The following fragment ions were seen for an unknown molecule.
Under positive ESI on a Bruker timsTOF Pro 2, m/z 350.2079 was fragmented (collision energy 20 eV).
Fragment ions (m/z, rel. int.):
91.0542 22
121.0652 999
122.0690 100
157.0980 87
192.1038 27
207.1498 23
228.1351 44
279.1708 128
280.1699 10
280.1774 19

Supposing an [M+H]+ ion, M works out to 350.2079 - 1.0073 = 349.2006 Da.
Accurate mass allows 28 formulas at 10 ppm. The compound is C18H27N3O4 (+1.3 ppm, 7 rings plus double bonds).
Reading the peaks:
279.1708 C15H23N2O3+, loss of C3H5NO
228.1351 C10H18N3O3+, loss of C8H10O
157.0980 C7H13N2O2+, loss of C11H15NO2
121.0652 C8H9O+, loss of C10H19N3O3
Q: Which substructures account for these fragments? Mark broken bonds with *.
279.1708 *N1CCN(C(=O)C(C)OCc2cccc(OC)c2)CC1
228.1351 *OC(C)C(=O)N1CCN(C(=O)NCC)CC1
157.0980 *OC(C)C(=O)N1CCN(*)CC1
121.0652 *Cc1cccc(OC)c1
Structure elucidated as CCNC(=O)N1CCN(C(=O)C(C)OCc2cccc(OC)c2)CC1; its formula is C18H27N3O4.
